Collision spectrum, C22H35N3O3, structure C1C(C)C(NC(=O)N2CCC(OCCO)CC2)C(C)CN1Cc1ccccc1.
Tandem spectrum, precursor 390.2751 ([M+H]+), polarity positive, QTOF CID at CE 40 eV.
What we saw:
245.166;1.00 [C15H21N2O+]
91.055;0.82 [C7H7+]
202.160;0.27 [C14H20N+]
84.082;0.09 [C5H10N+]
128.071;0.08 [C6H10NO2+]
110.061;0.05 [C6H8NO+]
153.103;0.05 [C8H13N2O+]
146.119;0.03 [C7H16NO2+]
